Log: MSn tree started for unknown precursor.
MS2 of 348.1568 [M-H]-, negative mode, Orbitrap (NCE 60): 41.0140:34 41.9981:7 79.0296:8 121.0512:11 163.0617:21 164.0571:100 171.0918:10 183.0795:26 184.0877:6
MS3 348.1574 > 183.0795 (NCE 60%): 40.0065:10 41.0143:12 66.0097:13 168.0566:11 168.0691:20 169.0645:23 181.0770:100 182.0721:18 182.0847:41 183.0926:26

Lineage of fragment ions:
C18H18N7O- -(C7H9N4O)-> C11H9N3-
FORMULA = C18H19N7O
SMILES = c1c(C)ccc(C)c1-n1ncc(Nc2nc3c(cnn3C)c(=O)[nH]2)c1C
